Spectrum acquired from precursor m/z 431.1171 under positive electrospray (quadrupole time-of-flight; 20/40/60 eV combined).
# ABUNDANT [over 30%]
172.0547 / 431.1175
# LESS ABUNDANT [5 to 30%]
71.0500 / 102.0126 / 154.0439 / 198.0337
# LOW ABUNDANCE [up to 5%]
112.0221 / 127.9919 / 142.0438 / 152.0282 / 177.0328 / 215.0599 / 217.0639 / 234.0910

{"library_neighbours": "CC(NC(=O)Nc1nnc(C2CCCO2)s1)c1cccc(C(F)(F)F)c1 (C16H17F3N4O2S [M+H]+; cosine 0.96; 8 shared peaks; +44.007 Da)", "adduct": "[M+H]+", "formula": "C18H18F4N4O2S", "precursor_ion": "C18H19F4N4O2S+", "fragments": "154.0439 C6H8N3S+, 102.0126 C2H4N3S+, 71.0500 C4H7O+", "groups": "urea; benzene ring; trifluoromethyl; aryl fluoride", "name": "3-({1-[3-fluoro-5-(trifluoromethyl)phenyl]cyclopropyl}methyl)-1-[5-(oxolan-2-yl)-1,3,4-thiadiazol-2-yl]urea", "smiles": "C1CCC(c2nnc(NC(=O)NCC3(c4cc(F)cc(C(F)(F)F)c4)CC3)s2)O1"}
